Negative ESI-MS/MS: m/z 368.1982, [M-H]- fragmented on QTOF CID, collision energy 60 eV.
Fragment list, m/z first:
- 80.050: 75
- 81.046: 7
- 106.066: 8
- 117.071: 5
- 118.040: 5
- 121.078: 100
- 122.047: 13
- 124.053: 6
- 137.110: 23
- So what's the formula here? C21H27N3O3
- SMILES: n1c(C(=O)N2CCC(C(=O)O)(c3ccccc3)CC2)cc(C)n1C(C)(C)C
